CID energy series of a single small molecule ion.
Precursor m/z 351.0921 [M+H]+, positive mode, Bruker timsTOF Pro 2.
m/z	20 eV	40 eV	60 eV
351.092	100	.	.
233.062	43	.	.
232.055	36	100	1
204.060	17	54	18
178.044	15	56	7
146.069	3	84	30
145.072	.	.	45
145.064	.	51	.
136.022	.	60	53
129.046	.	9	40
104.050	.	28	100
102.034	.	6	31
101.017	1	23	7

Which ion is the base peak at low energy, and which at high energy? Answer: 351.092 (C18H15N4O2S+) and 104.050 (C7H6N+), respectively.
1. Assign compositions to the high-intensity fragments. 232.055 C11H10N3OS+, 204.060 C10H10N3S+, 178.044 C8H8N3S+, 129.046 C8H5N2+, 104.050 C7H6N+, 102.034 C7H4N+
2. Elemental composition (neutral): C18H14N4O2S
3. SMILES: CC(Oc1ccc(C#N)cc1)C(=O)Nc1nc(-c2ccccc2)ns1
